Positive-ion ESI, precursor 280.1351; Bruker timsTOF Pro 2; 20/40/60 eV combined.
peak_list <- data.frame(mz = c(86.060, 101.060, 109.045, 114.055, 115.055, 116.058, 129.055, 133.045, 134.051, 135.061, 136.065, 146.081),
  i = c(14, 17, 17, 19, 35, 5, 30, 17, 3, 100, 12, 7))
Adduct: [M+H]+
Neutral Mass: 279.1271
Precursor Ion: C15H19FNO3+
Fragments: 135.061 C9H8F+; 133.045 C9H6F+; 129.055 C6H9O3+; 115.055 C9H7+; 114.055 C5H8NO2+; 109.045 C7H6F+; 101.060 C5H9O2+; 86.060 C4H8NO+
Formula: C15H18FNO3
Rdbe: 7
Groups: ester; amide; methoxy; benzene ring; aryl fluoride
Smiles: COC(=O)CCCC(=O)NC1CCc2ccc(F)cc21
